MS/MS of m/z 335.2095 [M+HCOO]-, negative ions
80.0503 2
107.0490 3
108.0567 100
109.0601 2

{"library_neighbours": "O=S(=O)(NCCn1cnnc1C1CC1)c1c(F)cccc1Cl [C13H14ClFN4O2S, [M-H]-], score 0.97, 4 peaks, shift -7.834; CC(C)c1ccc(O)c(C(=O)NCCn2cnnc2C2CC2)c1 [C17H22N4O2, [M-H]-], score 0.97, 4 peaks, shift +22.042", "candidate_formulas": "C16H26N4O (+2.2 ppm), C15H31ClN2O (-4.1 ppm), C15H30O5 (+6.8 ppm); 8 CHNOPSFCl formulas within 10 ppm", "formula": "C16H26N4O", "fragments": "108.0567 C5H6N3-", "rdbe": "6", "smiles": "CCC1CCC(C(=O)NCCn2cnnc2C2CC2)CC1", "instrument": "Bruker timsTOF Pro 2", "collision_energy": "60 eV", "ccs": "189.7"}
